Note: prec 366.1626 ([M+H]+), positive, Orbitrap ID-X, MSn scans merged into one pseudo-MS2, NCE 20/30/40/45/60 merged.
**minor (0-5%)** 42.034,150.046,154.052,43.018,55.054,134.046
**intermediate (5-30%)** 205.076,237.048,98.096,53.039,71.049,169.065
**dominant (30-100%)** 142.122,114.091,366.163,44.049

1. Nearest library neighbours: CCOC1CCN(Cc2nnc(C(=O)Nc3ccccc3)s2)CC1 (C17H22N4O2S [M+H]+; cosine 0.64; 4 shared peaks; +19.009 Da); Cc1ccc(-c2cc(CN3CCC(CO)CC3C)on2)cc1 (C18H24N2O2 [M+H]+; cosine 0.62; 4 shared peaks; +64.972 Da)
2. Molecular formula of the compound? C21H23N3OS
3. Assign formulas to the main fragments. 142.122 C8H16NO+, 114.091 C6H12NO+, 44.049 C2H6N+
4. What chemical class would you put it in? Benzothiazines / Phenothiazines
5. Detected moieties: alcohol, tertiary amine, aniline nitrogen, nitrile, benzene ring, piperidine
6. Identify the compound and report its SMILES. N#Cc1ccc2c(c1)N(CCCN1CCC(O)CC1)c1ccccc1S2
7. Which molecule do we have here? periciazine
